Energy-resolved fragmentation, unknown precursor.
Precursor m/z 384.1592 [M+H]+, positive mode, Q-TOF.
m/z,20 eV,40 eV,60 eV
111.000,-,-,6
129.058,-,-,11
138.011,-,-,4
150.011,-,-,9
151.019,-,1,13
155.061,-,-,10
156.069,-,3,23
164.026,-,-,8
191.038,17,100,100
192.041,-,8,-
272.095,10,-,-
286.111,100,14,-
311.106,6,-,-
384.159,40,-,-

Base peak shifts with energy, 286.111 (C16H17ClN3+) first, then 191.038 (C10H8ClN2+) at the top of the ramp.
Question: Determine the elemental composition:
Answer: C20H22ClN5O
Question: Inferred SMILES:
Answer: CCc1nnc(C23CCC2CCN3Cc2ccn(-c3ccc(Cl)cc3)n2)o1
